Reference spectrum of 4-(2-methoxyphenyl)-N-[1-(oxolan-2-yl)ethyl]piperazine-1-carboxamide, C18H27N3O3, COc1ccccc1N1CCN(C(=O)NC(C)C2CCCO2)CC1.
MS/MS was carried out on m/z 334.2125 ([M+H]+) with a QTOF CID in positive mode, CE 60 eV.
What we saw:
91.055	107 "C7H7+"
118.066	204 "C8H8N+"
120.045	999 "C7H6NO+"
133.053	75 "C8H7NO+"
134.060	208 "C8H8NO+"
136.076	113 "C8H10NO+"
148.074	83 "C9H10NO+"
150.092	376 "C9H12NO+"
CCS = 183.7
